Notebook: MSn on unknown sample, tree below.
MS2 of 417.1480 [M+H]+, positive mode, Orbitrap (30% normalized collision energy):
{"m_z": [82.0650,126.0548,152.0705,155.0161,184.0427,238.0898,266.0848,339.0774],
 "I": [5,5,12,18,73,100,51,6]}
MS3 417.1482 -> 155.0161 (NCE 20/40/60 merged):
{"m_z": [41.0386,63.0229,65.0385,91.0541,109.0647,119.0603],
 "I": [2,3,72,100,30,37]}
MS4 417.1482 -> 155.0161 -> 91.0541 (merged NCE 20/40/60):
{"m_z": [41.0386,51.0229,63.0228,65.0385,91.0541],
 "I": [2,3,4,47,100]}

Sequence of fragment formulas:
C21H25N2O5S+ -(C14H18N2O3)-> C7H7O2S+ -(O2S)-> C7H7+
FORMULA: C21H24N2O5S
SMILES: Cc1ccc(S(=O)(=O)N2CCC(C(=O)Nc3ccc4c(c3)OCCO4)CC2)cc1
